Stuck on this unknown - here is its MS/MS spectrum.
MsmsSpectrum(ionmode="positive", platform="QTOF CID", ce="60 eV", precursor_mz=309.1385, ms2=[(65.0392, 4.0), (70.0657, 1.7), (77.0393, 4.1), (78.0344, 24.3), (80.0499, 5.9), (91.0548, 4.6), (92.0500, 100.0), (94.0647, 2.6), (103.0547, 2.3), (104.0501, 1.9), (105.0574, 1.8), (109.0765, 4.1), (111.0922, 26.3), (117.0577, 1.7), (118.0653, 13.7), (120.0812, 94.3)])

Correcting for [M+H]+, the parent compound comes out at 309.1385 - 1.0073 = 308.1312 Da.
Even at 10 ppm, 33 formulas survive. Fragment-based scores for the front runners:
C14H17F5N2 +0.1 ppm, 100%
C22H16N2 -0.4 ppm, 100%
C12H14F2N8 +0.9 ppm, 100%
C14H20N4O2S +1.7 ppm, 100%
C9H15F3N8O -2.8 ppm, 100%
No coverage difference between C14H20N4O2S and C22H16N2 was observed; formula = C14H20N4O2S (+1.7 ppm, RDBE 7).
Taking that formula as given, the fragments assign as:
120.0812 C8H10N+, loss of C6H11N3O2S
118.0653 C8H8N+, loss of C6H13N3O2S
111.0922 C6H11N2+, loss of C8H10N2O2S
92.0500 C6H6N+, loss of C8H15N3O2S
78.0344 C5H4N+, loss of C9H17N3O2S
It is 1,3,5-trimethyl-N-[(1R)-1-(pyridin-2-yl)propyl]-1H-pyrazole-4-sulfonamide, C14H20N4O2S; SMILES string CCC(NS(=O)(=O)c1c(C)nn(C)c1C)c1ccccn1.
